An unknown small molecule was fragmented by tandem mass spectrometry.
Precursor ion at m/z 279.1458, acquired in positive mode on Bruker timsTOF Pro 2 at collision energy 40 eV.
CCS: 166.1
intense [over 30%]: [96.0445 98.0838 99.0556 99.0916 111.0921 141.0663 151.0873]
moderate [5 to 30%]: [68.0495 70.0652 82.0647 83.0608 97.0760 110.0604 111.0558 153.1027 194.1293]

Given [M+H-NH3]+, one obtains M = 279.1458 + 16.0193 = 295.1651 Da.
Candidates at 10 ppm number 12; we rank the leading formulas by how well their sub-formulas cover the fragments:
C13H21N5O3 +2.1 ppm, 100%
C10H22FN5O4 -1.7 ppm, 89%
C11H26N3O4P -3.5 ppm, 89%
Consensus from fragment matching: C13H21N5O3 (+2.1 ppm error, RDBE 6).
Diagnostic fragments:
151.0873 C8H11N2O+, loss of C5H8N2O2
111.0921 C6H11N2+, loss of C7H8N2O3
99.0556 C4H7N2O+, loss of C9H12N2O2
98.0838 C5H10N2+, loss of C8H9N2O3
96.0445 C5H6NO+, loss of C8H13N3O2
Final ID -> Cc1cc(CN2CCN(CCC(=O)NC(N)=O)CC2)on1 | C13H21N5O3
